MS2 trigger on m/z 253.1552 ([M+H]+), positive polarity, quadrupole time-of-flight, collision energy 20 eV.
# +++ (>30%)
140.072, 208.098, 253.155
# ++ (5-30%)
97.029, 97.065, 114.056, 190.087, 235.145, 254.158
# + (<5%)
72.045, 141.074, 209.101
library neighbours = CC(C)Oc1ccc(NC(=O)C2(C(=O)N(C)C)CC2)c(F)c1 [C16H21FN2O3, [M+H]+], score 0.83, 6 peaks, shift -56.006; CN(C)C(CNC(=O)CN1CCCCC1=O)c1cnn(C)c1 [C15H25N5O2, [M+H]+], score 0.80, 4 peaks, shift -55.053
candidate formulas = C13H20N2O3 (+2.1 ppm), C11H22F2N2S (+3.0 ppm), C11H25O4P (-4.5 ppm), C7H21N6O2P (+6.2 ppm), C11H17FN6 (-7.7 ppm); 10 CHNOPSFCl formulas within 10 ppm
formula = C13H20N2O3
fragments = 235.145 C13H19N2O2+, 208.098 C11H14NO3+, 190.087 C11H12NO2+, 140.072 C7H10NO2+, 114.056 C5H8NO2+, 97.065 C6H9O+, 97.029 C5H5O2+, 72.045 C3H6NO+
rdbe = 5
groups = amide
smiles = CN(C)C(=O)C1(C(=O)NC2CC3CCC2O3)CC1
